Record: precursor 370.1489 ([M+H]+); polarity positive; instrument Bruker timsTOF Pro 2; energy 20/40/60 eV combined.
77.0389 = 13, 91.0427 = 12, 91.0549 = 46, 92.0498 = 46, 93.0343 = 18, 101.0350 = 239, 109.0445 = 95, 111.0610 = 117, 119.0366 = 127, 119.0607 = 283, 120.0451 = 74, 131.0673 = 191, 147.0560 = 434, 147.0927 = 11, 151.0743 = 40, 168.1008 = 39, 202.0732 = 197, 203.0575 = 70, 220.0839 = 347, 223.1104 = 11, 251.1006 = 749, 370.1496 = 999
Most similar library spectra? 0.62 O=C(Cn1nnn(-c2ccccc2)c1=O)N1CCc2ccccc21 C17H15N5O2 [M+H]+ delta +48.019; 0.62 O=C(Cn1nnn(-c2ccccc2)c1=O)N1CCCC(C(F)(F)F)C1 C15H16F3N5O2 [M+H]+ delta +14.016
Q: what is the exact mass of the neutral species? 369.1413
Based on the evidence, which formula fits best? C16H18F3N5O2
For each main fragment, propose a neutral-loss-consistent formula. 220.0839 C9H10N5O2+, 131.0673 C7H9F2+, 111.0610 C7H8F+
Which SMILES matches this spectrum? O=C(Cn1nnn(-c2ccccc2)c1=O)NC1CCC(C(F)(F)F)CC1
